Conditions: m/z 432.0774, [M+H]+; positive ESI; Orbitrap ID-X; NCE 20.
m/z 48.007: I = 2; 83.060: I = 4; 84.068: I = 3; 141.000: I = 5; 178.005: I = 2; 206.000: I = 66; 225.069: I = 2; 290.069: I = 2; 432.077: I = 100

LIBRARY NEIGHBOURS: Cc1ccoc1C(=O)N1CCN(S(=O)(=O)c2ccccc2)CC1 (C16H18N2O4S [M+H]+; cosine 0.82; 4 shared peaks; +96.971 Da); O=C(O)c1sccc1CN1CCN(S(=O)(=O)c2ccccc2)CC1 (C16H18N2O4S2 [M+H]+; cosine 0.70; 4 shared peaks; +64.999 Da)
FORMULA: C20H18ClN3O4S
SMILES: O=C(c1cc(=O)[nH]c2ccc(Cl)cc12)N1CCN(S(=O)(=O)c2ccccc2)CC1
